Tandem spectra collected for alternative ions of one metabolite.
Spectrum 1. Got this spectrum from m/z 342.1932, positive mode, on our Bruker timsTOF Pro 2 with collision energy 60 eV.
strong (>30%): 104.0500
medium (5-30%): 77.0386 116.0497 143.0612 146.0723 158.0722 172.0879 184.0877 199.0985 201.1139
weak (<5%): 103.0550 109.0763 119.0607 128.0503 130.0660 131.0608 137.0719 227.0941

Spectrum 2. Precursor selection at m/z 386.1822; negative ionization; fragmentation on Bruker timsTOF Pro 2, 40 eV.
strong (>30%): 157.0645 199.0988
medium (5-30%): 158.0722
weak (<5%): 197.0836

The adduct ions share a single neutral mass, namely 341.1859 from 342.1932 as [M+H]+; 341.1840 from 386.1822 as [M+HCOO]-.
Formula	C18H23N5O2
Fragments	from the [M+HCOO]- precursor, 199.0988 C11H11N4-; 158.0722 C9H8N3-
Smiles	O=C(NCC1(OC)CCC1)N1CCn2c(nnc2-c2ccccc2)C1
